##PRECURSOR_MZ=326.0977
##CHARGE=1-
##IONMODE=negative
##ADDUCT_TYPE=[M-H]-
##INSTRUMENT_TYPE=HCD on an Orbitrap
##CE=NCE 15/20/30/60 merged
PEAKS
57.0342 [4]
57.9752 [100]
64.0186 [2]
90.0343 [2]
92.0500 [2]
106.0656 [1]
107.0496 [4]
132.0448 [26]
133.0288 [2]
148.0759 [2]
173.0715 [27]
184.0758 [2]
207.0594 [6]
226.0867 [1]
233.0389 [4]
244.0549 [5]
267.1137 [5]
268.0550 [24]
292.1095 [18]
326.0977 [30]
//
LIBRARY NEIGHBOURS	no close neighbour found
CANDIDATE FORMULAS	C13H20ClF2NO4 (+0.3 ppm), C10H17N9S2 (+0.4 ppm), C17H17N3O2S (+2.5 ppm), C14H21ClF3NS (+4.4 ppm); 26 CHNOPSFCl formulas within 5 ppm
FORMULA	C17H17N3O2S
FRAGMENTS	268.0550 C14H10N3OS-; 244.0549 C12H10N3OS-; 207.0594 C10H11N2OS-; 173.0715 C10H9N2O-; 57.9752 CNS-
SMILES	CC1=C(C(=O)Nc2ccccc2)C(c2ccc(C)o2)NC(=S)N1
